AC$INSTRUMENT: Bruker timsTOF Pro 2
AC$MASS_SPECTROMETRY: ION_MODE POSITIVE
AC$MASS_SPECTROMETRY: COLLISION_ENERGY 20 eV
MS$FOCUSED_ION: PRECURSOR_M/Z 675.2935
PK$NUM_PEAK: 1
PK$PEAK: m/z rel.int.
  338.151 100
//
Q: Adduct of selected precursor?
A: [2M+H]+
Q: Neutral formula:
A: C19H19N3O3
Q: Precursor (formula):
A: C38H39N6O6+
Q: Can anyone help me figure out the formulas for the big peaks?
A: 338.151 C19H20N3O3+
